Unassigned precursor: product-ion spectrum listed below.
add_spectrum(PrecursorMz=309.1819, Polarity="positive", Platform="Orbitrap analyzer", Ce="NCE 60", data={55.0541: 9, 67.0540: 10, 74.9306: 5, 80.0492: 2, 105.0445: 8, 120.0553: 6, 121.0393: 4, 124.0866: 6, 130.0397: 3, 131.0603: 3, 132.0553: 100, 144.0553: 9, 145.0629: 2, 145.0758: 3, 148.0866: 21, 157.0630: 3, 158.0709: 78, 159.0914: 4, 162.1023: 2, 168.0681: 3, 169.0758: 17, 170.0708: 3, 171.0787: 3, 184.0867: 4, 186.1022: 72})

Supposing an [M+H]+ ion, M works out to 309.1819 - 1.0073 = 308.1746 Da.
Mass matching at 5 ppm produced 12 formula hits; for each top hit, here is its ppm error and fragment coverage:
C9H21F5N6 -0.5 ppm, 21%
C17H20N6 -1.0 ppm, 98%
C16H24N2O4 +3.3 ppm, 11%
C14H21FN6O -4.8 ppm, 93%
Formula C17H20N6 matches the most product ion signal (-1.0 ppm, 11 rings plus double bonds).
Main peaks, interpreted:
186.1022 C11H12N3+, loss of C6H9N3
169.0758 C11H9N2+, loss of C6H12N4
158.0709 C9H8N3+, loss of C8H13N3
148.0866 C8H10N3+, loss of C9H11N3
132.0553 C7H6N3+, loss of C10H15N3
Rough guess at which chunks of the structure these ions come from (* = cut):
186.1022 *C1CCCN(c2ncccc2C#N)C1
Thus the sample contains 2-{3-[methyl(5-methylpyrimidin-2-yl)amino]piperidin-1-yl}pyridine-3-carbonitrile (C17H20N6), drawn as Cc1cnc(N(C)C2CCCN(c3ncccc3C#N)C2)nc1.
